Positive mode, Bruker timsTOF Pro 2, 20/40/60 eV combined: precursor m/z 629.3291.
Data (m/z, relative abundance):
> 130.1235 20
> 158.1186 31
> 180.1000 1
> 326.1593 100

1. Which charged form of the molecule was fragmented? [2M+Na]+
2. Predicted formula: C15H21N5O2
3. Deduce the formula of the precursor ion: C30H42N10NaO4+
4. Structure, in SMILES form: CCOC(=O)C(C)(C)N(C)Cc1nnnn1-c1ccccc1
5. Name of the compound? ethyl 2-methyl-2-{methyl[(1-phenyl-1H-1,2,3,4-tetrazol-5-yl)methyl]amino}propanoate
